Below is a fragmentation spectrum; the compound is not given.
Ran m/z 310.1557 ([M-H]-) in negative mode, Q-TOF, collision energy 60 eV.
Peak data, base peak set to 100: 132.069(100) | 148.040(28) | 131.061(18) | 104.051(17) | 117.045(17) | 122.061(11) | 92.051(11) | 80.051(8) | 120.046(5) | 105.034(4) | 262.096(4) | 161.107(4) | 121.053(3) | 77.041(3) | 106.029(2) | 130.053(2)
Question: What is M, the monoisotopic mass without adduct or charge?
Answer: 311.1634
Question: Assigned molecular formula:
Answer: C18H21N3O2
Question: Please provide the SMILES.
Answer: C(=O)(c1c(C)cc(C)[nH]c1=O)N1CCN(CC)c2ccccc21
